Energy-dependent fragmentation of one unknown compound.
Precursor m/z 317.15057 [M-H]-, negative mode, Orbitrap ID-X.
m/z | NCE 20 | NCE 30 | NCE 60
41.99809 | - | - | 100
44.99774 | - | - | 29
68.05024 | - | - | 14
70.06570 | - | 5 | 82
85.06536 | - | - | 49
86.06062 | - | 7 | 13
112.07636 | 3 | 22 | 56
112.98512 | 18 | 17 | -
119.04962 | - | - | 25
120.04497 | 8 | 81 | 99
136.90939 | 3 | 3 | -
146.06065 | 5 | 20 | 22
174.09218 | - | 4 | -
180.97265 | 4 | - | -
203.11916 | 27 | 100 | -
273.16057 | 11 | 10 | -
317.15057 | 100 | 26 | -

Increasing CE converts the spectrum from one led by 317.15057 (C17H21N2O4-) to one led by 41.99809 (CNO-).
fragments	273.16057 C16H21N2O2-, 203.11916 C12H15N2O-, 146.06065 C9H8NO-, 120.04497 C7H6NO-, 112.07636 C6H10NO-, 86.06062 C4H8NO-, 85.06536 C5H9O-, 70.06570 C4H8N-
formula	C17H22N2O4
smiles	CC(C)C(=O)N1CCCN(C(=O)c2cccc(C(=O)O)c2)CC1
name	3-[4-(2-methylpropanoyl)-1,4-diazepane-1-carbonyl]benzoic acid
